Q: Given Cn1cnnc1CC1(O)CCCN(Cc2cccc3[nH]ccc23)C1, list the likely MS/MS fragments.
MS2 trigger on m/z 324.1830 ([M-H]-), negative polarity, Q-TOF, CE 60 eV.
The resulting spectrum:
- (81.0346 100)
- (129.0584 64)
- (130.0658 27)
- (96.0582 19)
- (116.0516 4)
- (98.0608 2)
- (157.0756 2)
CCS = 172.0
